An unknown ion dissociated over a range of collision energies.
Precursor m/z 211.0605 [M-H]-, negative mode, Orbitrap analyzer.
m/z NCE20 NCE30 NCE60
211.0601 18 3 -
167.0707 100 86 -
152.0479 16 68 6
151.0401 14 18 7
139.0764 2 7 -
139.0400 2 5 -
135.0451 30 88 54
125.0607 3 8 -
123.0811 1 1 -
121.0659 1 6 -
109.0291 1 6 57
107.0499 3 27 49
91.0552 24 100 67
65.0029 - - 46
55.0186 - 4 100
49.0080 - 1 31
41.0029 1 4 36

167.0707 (C9H11O3-) rules the low-energy spectrum, and 55.0186 (C3H3O-) rules the high-energy one.
Question: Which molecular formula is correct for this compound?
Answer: C10H12O5
Question: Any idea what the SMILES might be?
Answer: COc1cc(C(C)CC(=O)O)oc(=O)c1
